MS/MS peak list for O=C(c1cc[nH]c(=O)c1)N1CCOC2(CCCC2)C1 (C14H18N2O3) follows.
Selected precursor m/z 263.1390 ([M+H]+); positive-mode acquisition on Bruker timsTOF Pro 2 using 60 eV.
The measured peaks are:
+++ (> 30 %): 78.034 [C5H4N+]; 81.070 [C6H9+]; 95.037 [C5H5NO+]; 96.045 [C5H6NO+]
++ (5–30 %): 66.034 [C4H4N+]; 76.019 [C5H2N+]; 77.026 [C5H3N+]; 77.039 [C6H5+]; 79.055 [C6H7+]; 91.042 [C6H5N+]; 92.050 [C6H6N+]; 94.029 [C5H4NO+]; 106.030 [C6H4NO+]; 109.053 [C6H7NO+]; 117.046 [C7H5N2+]; 121.041 [C6H5N2O+]
Collision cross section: 167.5
